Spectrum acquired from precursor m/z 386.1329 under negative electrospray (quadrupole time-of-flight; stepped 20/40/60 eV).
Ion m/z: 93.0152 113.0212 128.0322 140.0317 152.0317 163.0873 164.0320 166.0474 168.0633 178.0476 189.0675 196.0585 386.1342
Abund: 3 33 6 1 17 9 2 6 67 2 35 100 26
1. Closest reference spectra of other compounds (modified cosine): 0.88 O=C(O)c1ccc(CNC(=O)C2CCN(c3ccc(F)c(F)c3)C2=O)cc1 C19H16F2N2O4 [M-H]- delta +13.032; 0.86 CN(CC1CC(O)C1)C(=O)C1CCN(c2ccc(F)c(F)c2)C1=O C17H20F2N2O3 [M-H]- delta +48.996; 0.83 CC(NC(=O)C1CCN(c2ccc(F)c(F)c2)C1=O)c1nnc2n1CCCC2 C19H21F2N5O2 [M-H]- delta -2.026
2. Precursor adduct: [M-H]-
3. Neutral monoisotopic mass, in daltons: 387.1394
4. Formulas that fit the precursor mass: C20H19F2N3O3 (+1.9 ppm), C14H30ClN3O3S2 (-4.0 ppm), C15H17F4N7O (-7.5 ppm); 110 CHNOPSFCl formulas within 10 ppm
5. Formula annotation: C20H19F2N3O3
6. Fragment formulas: 196.0585 C10H8F2NO-, 168.0633 C9H8F2N-, 113.0212 C6H3F2-
7. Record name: N-(2-{[1-(3,4-difluorophenyl)-2-oxopyrrolidin-3-yl]formamido}ethyl)benzamide
8. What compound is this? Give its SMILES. O=C(NCCNC(=O)C1CCN(c2ccc(F)c(F)c2)C1=O)c1ccccc1
